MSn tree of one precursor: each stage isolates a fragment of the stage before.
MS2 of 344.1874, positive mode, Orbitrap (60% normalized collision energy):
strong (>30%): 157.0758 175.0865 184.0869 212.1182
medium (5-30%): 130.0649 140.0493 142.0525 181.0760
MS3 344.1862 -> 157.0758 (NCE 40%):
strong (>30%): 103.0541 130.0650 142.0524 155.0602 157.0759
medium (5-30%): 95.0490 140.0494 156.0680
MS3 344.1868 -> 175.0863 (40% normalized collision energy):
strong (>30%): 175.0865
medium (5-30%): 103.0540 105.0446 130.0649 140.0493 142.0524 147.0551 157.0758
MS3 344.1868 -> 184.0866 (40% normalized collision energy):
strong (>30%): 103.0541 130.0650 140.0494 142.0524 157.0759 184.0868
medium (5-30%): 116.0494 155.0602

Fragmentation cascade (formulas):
C21H22N5+ -(C11H13N3)-> C10H9N2+
C21H22N5+ -(C10H12N2)-> C11H10N3+
{"adduct": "[M+H]+", "formula": "C21H21N5", "smiles": "Cc1nc2ccccc2n1C1CN(c2nc3c(cc2C#N)CCCC3)C1"}
